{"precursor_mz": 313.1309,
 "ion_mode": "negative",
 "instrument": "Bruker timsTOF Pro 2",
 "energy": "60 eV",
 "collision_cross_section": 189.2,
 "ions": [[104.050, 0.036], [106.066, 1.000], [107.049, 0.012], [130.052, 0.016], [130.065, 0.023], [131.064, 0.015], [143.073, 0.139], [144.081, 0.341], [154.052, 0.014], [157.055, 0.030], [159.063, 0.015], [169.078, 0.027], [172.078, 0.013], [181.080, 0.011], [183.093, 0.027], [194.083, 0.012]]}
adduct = [M-H]-
neutral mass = 314.1379
formula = C16H18N4O3
smiles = Cc1ccc(-n2nnc(C(=O)NC(C(=O)O)C3CC3)c2C)cc1
